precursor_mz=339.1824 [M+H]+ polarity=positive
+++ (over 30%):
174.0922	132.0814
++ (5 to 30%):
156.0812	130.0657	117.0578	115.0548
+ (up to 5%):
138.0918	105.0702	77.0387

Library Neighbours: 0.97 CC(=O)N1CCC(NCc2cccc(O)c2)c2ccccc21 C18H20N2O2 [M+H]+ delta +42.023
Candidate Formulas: C19H22N4O2 (+2.5 ppm), C19H30OS2 (+3.9 ppm), C13H24F2N4O4 (-4.3 ppm), C16H26ClF3N2 (+4.3 ppm), C16H32ClO3P (-7.8 ppm); 38 CHNOPSFCl formulas within 10 ppm
Formula: C19H22N4O2
Name: N-(1-acetyl-1,2,3,4-tetrahydroquinolin-4-yl)-3-[3-(but-3-yn-1-yl)-3H-diazirin-3-yl]propanamide
Smiles: C#CCCC1(CCC(=O)NC2CCN(C(C)=O)c3ccccc32)N=N1
Instrument: Bruker timsTOF Pro 2
Collision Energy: stepped 20/40/60 eV
Ccs: 173.5
